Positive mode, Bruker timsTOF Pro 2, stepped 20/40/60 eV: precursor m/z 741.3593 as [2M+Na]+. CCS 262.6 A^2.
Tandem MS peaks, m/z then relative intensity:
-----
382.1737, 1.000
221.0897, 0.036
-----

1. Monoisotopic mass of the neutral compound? 359.1845
2. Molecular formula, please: C19H25N3O4
3. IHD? 9
4. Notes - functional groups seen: amide, alcohol, benzene ring, pyrrolidine
5. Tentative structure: O=C(C(C)NC(=O)C1CC(O)CN1C(C)=O)N1c2ccccc2CC1C
